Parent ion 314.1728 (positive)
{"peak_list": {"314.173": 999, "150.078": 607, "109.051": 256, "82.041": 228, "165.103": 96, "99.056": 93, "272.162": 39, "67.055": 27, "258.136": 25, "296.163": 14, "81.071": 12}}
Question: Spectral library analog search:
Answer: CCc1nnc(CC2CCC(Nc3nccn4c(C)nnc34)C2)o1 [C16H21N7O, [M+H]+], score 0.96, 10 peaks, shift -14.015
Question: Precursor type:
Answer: [M+H]+
Question: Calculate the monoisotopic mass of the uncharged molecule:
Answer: 313.1651
Question: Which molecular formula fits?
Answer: C15H19N7O
Question: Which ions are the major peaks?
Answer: 272.162 C13H18N7+; 165.103 C9H13N2O+; 150.078 C6H8N5+; 99.056 C4H7N2O+
Question: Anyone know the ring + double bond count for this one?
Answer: 10
Question: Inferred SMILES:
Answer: Cc1nnc(CC2CCC(Nc3nccn4c(C)nnc34)C2)o1
Question: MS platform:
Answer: Bruker timsTOF Pro 2
Question: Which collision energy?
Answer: 20/40/60 eV combined
Question: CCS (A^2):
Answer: 171.4
